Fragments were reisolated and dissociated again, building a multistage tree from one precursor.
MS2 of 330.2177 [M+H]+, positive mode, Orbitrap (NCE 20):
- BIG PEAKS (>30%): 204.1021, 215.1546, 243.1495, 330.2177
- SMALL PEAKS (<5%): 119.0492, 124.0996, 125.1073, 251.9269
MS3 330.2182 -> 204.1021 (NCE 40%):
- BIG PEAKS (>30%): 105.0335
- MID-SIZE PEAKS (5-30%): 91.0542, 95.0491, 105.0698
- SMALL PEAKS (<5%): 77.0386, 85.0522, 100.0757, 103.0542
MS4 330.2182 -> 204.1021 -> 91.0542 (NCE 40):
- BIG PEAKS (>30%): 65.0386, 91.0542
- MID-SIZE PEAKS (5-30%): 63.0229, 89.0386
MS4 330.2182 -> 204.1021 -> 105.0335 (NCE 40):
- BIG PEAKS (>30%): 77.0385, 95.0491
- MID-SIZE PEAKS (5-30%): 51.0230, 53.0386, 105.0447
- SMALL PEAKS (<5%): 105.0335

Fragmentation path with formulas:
C19H28N3O2+ -(C7H14N2)-> C12H14NO2+ -(C5H7NO2)-> C7H7+
C19H28N3O2+ -(C7H14N2)-> C12H14NO2+ -(C5H9NO)-> C7H5O+
formula	C19H27N3O2
smiles	O=C(c1ccc(CN2CCOCC2)cc1)N1CCN(C2CC2)CC1
name	Bavisant
